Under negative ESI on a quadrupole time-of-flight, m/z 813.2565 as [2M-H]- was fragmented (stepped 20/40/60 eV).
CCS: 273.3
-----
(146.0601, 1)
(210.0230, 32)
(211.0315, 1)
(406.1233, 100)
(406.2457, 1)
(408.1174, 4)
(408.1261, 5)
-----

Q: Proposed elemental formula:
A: C22H21N3O3S
Q: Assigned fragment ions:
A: 406.1233 C22H20N3O3S-; 210.0230 C9H8NO3S-
Q: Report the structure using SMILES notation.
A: Cc1ccc(Nc2ccccc2NS(=O)(=O)c2ccc3c(c2)CCC(=O)N3)cc1
Q: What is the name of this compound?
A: N-{2-[(4-methylphenyl)amino]phenyl}-2-oxo-1,2,3,4-tetrahydroquinoline-6-sulfonamide
